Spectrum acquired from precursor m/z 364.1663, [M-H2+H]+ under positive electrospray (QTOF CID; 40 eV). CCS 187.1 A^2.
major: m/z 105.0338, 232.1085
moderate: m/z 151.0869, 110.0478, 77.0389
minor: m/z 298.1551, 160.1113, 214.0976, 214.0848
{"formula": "C21H23N3O3", "fragments": "298.1551 C17H20N3O2+, 232.1085 C12H14N3O2+, 160.1113 C11H14N+, 151.0869 C8H11N2O+, 110.0478 C5H6N2O+, 105.0338 C7H5O+, 77.0389 C6H5+", "diagnostic_ions": "105.0338 = benzoyl, 77.0389 = phenyl", "smiles": "CC1CN(C(=O)C2CCN(C(=O)c3ccccc3)CC2)c2cccnc2O1", "name": "1-benzoyl-4-{3-methyl-1H,2H,3H-pyrido[2,3-b][1,4]oxazine-1-carbonyl}piperidine"}
